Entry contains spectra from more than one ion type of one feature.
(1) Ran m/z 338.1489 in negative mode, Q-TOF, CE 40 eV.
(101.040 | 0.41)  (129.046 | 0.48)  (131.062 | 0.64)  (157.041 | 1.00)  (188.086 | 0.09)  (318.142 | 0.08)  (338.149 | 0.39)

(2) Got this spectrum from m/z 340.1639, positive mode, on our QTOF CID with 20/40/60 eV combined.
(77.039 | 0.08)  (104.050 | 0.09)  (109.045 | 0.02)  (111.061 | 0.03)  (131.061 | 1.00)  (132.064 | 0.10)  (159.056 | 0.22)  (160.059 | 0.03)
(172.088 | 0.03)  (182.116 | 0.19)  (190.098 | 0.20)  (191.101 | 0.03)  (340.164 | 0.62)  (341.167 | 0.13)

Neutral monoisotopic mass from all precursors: 339.1562 from 338.1489 as [M-H]-; 339.1566 from 340.1639 as [M+H]+.
Which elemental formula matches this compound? C17H20F3N3O. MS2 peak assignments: from the [M+H]+ precursor, 190.098 C10H12N3O+; 182.116 C8H15F3N+; 159.056 C9H7N2O+; 111.061 C7H8F+; 77.039 C6H5+. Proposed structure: C(C(=O)N(C)C1CCC(C(F)(F)F)CC1)c1n[nH]c2ccccc12.
